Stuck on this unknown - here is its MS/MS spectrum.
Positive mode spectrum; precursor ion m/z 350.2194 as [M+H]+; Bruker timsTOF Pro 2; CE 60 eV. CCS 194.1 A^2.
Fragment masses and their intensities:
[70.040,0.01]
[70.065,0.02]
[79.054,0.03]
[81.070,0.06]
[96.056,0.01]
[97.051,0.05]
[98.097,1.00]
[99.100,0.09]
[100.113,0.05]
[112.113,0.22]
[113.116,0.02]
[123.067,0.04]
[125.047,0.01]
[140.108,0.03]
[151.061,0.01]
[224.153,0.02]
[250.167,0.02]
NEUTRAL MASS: 349.2114
FRAGMENTS: 112.113 C7H14N+, 98.097 C6H12N+, 81.070 C6H9+
FORMULA: C17H27N5O3
RDBE: 7
GROUPS: amide
SMILES: CC(OCC1CC1)C(=O)Nc1ncn(CC(=O)N2CCCCCC2)n1
